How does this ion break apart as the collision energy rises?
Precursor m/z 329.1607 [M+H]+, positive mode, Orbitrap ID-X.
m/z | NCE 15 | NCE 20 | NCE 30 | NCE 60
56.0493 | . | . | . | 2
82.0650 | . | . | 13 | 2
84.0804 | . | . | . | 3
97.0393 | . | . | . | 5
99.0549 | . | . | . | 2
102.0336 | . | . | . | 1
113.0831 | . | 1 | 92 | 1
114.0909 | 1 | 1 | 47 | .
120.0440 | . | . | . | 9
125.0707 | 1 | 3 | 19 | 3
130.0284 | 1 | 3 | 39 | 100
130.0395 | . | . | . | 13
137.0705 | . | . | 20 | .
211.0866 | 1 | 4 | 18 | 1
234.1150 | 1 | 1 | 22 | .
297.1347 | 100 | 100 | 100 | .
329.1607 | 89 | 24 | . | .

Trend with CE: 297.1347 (C16H17N4O2+) dominant early, 130.0284 (C8H4NO+) dominant late.
Fragments: 297.1347 C16H17N4O2+, 211.0866 C13H11N2O+, 137.0705 C7H9N2O+, 130.0284 C8H4NO+, 125.0707 C6H9N2O+, 114.0909 C6H12NO+, 82.0650 C5H8N+
Formula: C17H20N4O3
Smiles: COCCN1C(=O)NC2CN(C(=O)c3cccc(C#N)c3)CCC21
Name: 3-[(3aR,7aS)-1-(2-methoxyethyl)-2-oxo-octahydro-1H-imidazo[4,5-c]pyridine-5-carbonyl]benzonitrile
